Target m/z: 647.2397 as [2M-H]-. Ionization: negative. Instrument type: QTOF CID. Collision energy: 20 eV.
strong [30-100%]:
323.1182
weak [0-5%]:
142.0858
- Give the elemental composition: C16H21ClN2O3
- Main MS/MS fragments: 142.0858 C7H12NO2-
- Calc. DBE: 7
- Translate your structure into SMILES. Cc1cc(CNC(=O)N2CC(C)CC(C(=O)O)C2)ccc1Cl
- Best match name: 1-{[(4-chloro-3-methylphenyl)methyl]carbamoyl}-5-methylpiperidine-3-carboxylic acid
